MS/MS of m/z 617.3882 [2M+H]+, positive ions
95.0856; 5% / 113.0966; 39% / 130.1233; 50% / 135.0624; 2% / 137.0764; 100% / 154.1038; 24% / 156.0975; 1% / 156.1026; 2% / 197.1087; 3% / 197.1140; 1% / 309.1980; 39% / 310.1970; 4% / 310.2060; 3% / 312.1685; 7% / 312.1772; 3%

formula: C17H25FN2O2
precursor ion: C34H51F2N4O4+
fragments: 137.0764 C9H10F+; 130.1233 C7H16NO+; 113.0966 C7H13O+; 95.0856 C7H11+
groups: urea; benzene ring; aryl fluoride
smiles: C(NC(=O)NC(C)C1CCOCC1)c1cc(C)c(F)c(C)c1
instrument: Bruker timsTOF Pro 2
collision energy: 40 eV
ccs: 250.0
